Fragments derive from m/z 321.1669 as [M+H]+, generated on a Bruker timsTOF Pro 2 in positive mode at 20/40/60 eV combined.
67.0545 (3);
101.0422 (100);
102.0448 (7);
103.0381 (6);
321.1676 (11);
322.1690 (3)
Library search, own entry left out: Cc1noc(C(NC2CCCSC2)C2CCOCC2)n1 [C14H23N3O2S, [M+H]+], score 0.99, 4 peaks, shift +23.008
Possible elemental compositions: C14H28N2O2S2 (+1.3 ppm), C13H24N2O7 (+4.0 ppm), C14H25FN2O3S (+8.2 ppm), C25H20 (+9.8 ppm); 32 CHNOPSFCl formulas within 10 ppm
Candidate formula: C14H28N2O2S2
From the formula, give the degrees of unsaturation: 2
In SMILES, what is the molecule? C1CN(S(=O)(=O)CC(C)C)CCC1NC1CCCSC1
